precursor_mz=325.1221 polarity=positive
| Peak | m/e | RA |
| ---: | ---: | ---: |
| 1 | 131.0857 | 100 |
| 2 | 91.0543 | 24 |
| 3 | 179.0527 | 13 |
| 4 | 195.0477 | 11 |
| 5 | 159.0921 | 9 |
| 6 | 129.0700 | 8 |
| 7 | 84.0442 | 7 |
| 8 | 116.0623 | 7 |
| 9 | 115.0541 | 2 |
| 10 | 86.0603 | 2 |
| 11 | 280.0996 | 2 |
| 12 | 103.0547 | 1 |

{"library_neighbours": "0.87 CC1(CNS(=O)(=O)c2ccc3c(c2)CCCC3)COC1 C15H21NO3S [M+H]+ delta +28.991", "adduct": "[M+H]+", "neutral_mass": "324.1144", "formula": "C15H20N2O4S", "precursor_ion": "C15H21N2O4S+", "fragments": "195.0477 C10H11O2S+; 179.0527 C10H11OS+; 131.0857 C10H11+; 129.0700 C10H9+; 116.0623 C9H8+; 91.0543 C7H7+; 84.0442 C4H6NO+", "diagnostic_ions": "91.0543 = benzyl/tropylium", "smiles": "NC(=O)C1COCCN1S(=O)(=O)c1ccc2c(c1)CCCC2", "instrument": "Bruker timsTOF Pro 2", "collision_energy": "40 eV", "ccs": "174.8"}
